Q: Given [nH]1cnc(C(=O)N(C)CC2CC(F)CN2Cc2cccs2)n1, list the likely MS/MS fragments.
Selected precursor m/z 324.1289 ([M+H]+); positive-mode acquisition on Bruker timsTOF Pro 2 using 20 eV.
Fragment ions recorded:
97.011: 1.00 <C5H5S+>
198.075: 0.12 <C10H13FNS+>
240.126: 0.08 <C10H15FN5O+>
293.086: 0.10 <C13H14FN4OS+>
306.119: 0.07 <C14H17FN5S+>
324.130: 0.73 <C14H19FN5OS+>
CCS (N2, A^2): 168.5
